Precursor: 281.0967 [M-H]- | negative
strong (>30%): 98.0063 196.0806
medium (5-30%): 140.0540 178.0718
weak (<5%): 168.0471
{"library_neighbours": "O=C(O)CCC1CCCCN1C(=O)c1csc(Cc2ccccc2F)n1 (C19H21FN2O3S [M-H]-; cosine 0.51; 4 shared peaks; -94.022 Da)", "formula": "C13H18N2O3S", "smiles": "Cc1nscc1C(=O)N1CCCCC1CCC(=O)O", "instrument": "Bruker timsTOF Pro 2", "collision_energy": "40 eV", "ccs": "174.3"}
